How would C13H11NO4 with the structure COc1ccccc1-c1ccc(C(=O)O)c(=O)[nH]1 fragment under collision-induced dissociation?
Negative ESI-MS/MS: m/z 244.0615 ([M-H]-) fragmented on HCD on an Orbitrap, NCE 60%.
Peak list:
tall | 184.040 41.998 170.061 118.030
medium | 93.034 94.030 185.048 81.034 101.040 107.037
short | 157.065 128.063
